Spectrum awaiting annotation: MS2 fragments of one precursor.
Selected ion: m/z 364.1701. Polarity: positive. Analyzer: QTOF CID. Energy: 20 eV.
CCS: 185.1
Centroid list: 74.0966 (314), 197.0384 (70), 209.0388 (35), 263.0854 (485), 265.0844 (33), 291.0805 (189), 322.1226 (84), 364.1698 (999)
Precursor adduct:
[M+H]+
Neutral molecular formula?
C18H25N3O3S
Tentative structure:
Cc1cccc(S(=O)(=O)N2CCC(C(=O)N(C)C(C)C)CC2)c1C#N
Name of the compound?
1-(2-cyano-3-methylbenzenesulfonyl)-N-methyl-N-(propan-2-yl)piperidine-4-carboxamide
